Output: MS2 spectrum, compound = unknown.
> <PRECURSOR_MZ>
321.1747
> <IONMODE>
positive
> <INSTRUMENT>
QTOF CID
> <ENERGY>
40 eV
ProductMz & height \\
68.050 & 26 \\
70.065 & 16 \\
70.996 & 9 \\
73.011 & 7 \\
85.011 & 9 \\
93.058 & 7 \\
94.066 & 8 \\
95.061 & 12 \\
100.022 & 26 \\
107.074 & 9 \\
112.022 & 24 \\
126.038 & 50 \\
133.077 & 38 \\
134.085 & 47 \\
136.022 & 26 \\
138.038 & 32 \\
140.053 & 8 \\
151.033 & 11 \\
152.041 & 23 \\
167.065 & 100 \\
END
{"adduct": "[M+H]+", "formula": "C16H24N4OS", "smiles": "CN(c1nc(CN2CC(=O)NC3CCCCC32)cs1)C1CC1"}
